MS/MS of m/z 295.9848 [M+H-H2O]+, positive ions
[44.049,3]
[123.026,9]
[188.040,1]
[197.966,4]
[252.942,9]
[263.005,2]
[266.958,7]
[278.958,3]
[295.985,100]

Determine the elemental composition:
C11H12BrN3OS
Structure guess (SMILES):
CC(O)(CNc1ncc(Br)cn1)c1cccs1
MS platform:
Orbitrap ID-X
Which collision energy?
20% (normalized)
